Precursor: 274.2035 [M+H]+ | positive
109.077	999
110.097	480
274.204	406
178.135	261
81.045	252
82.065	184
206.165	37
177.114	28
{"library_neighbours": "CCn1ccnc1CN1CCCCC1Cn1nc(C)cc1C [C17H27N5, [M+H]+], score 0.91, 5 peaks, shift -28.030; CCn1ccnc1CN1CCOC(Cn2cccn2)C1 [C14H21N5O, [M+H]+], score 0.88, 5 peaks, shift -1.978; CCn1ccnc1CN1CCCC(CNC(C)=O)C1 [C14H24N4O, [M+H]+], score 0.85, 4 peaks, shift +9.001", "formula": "C15H23N5", "smiles": "CCn1ccnc1CN1CCCCC1Cn1cccn1", "instrument": "Bruker timsTOF Pro 2", "collision_energy": "20/40/60 eV combined", "ccs": "161.2"}
